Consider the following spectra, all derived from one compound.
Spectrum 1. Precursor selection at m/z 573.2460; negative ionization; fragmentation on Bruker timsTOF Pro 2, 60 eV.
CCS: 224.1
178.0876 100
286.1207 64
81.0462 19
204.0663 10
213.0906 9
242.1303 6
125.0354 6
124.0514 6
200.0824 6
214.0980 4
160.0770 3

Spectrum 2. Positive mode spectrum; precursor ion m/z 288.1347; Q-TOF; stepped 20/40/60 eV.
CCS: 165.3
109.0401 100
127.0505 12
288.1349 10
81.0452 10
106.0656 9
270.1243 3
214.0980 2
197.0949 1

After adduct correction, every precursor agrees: 287.1266 from 573.2460 as [2M-H]-; 287.1274 from 288.1347 as [M+H]+.
Deduce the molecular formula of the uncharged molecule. C15H17N3O3
Assigned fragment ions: from the [2M-H]- precursor, 286.1207 C15H16N3O3-; 242.1303 C14H16N3O-; 204.0663 C11H10NO3-; 178.0876 C10H12NO2-; 81.0462 C4H5N2-
Assigned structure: c1(NC(=O)c2c[nH]c(C)n2)ccc(CC(C)C(=O)O)cc1
